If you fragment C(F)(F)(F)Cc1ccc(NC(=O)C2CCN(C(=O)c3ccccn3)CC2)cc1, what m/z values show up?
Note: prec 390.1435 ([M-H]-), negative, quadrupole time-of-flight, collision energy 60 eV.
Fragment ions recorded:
68.997 , 100
78.037 , 4
121.039 , 8
174.052 , 48
Ion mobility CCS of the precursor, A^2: 200.4
